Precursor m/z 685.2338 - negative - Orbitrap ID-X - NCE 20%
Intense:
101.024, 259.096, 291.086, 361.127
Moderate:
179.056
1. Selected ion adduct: [M-H]-
2. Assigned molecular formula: C31H42O17
3. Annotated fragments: 361.127 C19H21O7-; 291.086 C15H15O6-; 259.096 C15H15O4-; 179.056 C6H11O6-; 101.024 C4H5O3-
4. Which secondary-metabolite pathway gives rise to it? Terpenoids > Monoterpenoids > Secoiridoid monoterpenoids
5. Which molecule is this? Excelside b
6. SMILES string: CC=C1C(OC2OC(COC3OC(CO)C(O)C(O)C3O)C(O)C(O)C2O)OC=C(C(=O)OC)C1CC(=O)OCCc1ccc(O)cc1
7. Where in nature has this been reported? Fraxinus excelsior, Fraxinus angustifolia
